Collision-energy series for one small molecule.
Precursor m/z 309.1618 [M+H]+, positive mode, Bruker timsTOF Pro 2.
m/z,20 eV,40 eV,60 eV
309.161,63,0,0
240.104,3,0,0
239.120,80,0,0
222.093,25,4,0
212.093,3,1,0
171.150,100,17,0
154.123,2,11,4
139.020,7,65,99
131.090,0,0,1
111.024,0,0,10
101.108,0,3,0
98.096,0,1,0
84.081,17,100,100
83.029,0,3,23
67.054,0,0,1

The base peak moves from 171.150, C9H19N2O+, at the lowest energy to 84.081, C5H10N+, at the highest.
Fragments: 239.120 C12H16FN2O2+, 222.093 C12H13FNO2+, 171.150 C9H19N2O+, 154.123 C9H16NO+, 139.020 C7H4FO2+, 111.024 C6H4FO+, 84.081 C5H10N+, 83.029 C5H4F+
Formula: C16H21FN2O3
Smiles: CC(C)C(=O)NC1CCCN(C(=O)c2c(O)cccc2F)C1
Name: N-[1-(2-fluoro-6-hydroxybenzoyl)piperidin-3-yl]-2-methylpropanamide
